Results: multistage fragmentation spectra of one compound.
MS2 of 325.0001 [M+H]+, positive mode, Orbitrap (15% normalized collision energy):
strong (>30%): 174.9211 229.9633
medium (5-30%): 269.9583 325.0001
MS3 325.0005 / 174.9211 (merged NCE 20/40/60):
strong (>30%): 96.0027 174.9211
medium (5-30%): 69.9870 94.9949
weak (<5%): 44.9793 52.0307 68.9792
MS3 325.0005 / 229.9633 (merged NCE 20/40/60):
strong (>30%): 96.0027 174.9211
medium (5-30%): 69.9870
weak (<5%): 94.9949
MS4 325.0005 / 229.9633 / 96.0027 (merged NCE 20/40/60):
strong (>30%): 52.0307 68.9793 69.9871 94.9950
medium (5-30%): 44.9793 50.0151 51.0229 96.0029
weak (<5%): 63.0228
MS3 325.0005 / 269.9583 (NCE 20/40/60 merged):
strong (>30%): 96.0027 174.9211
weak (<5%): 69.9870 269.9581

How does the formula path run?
C13H14BrN2OS+, minus C8H10N2O gives C5H4BrS+
C13H14BrN2OS+, minus C5H5NO gives C8H9BrNS+, minus C3H5BrN gives C5H4S+
C13H14BrN2OS+, minus C3H5N gives C10H9BrNOS+
Neutral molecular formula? C13H13BrN2OS. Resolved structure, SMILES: Brc1ccc(CN2CC(Oc3ccncc3)C2)s1. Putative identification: 4-({1-[(5-bromothiophen-2-yl)methyl]azetidin-3-yl}oxy)pyridine.
